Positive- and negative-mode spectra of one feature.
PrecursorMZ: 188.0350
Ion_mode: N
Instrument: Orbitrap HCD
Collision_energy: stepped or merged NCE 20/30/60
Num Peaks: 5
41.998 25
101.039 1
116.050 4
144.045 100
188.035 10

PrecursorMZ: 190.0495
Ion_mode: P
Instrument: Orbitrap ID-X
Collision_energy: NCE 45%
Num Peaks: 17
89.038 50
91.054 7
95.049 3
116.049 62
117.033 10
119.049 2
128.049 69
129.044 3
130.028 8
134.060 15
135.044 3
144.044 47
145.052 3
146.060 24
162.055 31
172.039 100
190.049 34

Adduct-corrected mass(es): 189.0423 from 188.0350 as [M-H]-, 189.0422 from 190.0495 as [M+H]+.
1. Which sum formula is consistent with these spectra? C10H7NO3
2. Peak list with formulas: from the [M-H]- precursor, 144.045 C9H6NO-, 116.050 C8H6N-, 41.998 CNO-
3. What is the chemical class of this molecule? Organoheterocyclic compounds / Isoquinolines and derivatives
4. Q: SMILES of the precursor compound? O=C(O)c1c[nH]c(=O)c2ccccc12
